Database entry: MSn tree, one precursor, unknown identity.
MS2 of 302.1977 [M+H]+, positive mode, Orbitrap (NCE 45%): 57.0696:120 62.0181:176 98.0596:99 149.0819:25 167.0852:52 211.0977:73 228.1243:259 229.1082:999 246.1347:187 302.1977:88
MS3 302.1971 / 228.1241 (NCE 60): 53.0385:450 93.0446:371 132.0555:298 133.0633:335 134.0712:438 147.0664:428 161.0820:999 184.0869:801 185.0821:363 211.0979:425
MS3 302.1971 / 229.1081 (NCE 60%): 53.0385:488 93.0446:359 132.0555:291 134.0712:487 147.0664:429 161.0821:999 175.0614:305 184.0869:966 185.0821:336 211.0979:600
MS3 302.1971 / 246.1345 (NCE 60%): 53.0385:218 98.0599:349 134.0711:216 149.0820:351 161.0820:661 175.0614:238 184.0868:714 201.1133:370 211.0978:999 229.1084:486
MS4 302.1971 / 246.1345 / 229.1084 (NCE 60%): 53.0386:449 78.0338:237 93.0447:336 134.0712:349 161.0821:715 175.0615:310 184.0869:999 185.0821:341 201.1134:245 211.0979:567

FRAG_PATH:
C16H24N5O+, minus C4H10O gives C12H14N5+
C16H24N5O+, minus C4H11N gives C12H13N4O+
C16H24N5O+, minus C4H8 gives C12H16N5O+, minus H3N gives C12H13N4O+
- State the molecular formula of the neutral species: C16H23N5O
- SMILES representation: Cn1c(N2CCC(C(=O)NC(C)(C)C)C2)nc2cccnc21
